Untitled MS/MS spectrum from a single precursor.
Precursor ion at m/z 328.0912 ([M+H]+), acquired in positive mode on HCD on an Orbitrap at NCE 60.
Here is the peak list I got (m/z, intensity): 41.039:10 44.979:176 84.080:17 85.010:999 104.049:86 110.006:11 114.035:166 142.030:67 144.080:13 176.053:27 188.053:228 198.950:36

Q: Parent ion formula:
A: C17H15FN3OS+
Q: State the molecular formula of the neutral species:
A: C17H14FN3OS
Q: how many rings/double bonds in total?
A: 12
Q: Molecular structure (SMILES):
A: c1(-c2ccccc2)nc(CCNC(=O)c2ccc(F)cn2)cs1
